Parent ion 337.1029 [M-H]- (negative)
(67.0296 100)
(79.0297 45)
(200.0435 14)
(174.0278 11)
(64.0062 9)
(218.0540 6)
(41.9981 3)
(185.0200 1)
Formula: C14H13F3N6O
Smiles: Cn1nc(C(F)(F)F)c2cc(C(=O)NCCn3cccn3)cnc21
Instrument: Orbitrap ID-X
Collision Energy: 60% (normalized)
